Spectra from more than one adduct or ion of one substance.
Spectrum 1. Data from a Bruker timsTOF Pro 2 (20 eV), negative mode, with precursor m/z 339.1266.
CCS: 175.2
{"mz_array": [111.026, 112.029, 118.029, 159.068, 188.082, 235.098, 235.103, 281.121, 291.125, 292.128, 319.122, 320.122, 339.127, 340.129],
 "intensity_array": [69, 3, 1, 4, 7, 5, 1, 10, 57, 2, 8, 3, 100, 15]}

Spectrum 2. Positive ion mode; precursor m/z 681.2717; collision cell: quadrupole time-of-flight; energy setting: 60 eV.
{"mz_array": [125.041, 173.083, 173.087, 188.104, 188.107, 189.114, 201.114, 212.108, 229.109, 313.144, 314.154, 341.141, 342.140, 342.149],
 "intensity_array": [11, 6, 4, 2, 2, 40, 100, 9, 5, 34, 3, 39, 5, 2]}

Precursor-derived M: 340.1339 from 339.1266 as [M-H]-; 340.1322 from 681.2717 as [2M+H]+.
FORMULA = C18H17FN4O2
FRAGMENTS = from the [M-H]- precursor, 319.122 C18H15N4O2-; 291.125 C17H15N4O-; 281.121 C16H14FN4-; 159.068 C8H7N4-; 111.026 C6H4FO-
SMILES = CCn1cnnc1-c1ccccc1NC(=O)COc1ccccc1F
